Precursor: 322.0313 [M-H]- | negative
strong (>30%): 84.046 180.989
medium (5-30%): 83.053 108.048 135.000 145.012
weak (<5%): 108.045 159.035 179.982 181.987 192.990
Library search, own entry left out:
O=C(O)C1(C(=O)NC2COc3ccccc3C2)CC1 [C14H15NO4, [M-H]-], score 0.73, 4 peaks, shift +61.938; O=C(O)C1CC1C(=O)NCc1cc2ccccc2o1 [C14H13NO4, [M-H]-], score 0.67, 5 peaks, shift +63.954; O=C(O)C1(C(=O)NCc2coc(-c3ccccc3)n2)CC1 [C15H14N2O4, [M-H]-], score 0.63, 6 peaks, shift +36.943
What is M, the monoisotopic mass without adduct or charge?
323.0383
Empirical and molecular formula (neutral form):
C15H14ClNO3S
Formula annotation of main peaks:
180.989 C9H6ClS-; 145.012 C9H5S-; 84.046 C4H6NO-
Substructure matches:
carboxylic acid; amide; benzene ring; thiophene; aryl chloride
Candidate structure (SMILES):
Cc1c(CNC(=O)C2(C(=O)O)CC2)sc2ccc(Cl)cc12
Instrument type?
Bruker timsTOF Pro 2
Energy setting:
60 eV
Collision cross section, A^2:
180.2
